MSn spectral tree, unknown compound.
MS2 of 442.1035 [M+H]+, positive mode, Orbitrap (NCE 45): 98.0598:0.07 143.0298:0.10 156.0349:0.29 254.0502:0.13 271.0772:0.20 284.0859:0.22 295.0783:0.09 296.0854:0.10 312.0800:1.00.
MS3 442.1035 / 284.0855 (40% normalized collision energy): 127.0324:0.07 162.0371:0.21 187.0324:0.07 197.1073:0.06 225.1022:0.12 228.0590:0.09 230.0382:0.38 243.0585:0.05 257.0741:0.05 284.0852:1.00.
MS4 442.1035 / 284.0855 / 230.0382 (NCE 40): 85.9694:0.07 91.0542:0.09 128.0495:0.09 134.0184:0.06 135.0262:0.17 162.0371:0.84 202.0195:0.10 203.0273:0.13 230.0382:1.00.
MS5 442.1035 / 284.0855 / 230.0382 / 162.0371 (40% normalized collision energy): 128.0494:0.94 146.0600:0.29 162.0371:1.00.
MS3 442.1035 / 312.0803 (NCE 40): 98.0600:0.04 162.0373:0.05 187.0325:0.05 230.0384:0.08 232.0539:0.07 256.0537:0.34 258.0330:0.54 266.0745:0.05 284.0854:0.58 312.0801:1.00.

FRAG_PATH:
C22H18F2N3O3S+, minus C7H4F2O2 gives C15H14N3OS+, minus C4H6 gives C11H8N3OS+
C22H18F2N3O3S+, minus C6H4F2O gives C16H14N3O2S+
formula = C22H17F2N3O3S
smiles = Cc1nc2scc(-c3cccc(NC(=O)COc4ccc(F)cc4F)c3)n2c(=O)c1C
